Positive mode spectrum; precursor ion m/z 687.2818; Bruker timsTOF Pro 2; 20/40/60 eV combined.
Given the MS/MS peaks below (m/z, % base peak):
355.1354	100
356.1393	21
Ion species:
[2M+Na]+
Calc. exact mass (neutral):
332.1460
Formula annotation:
C14H19F3N4O2
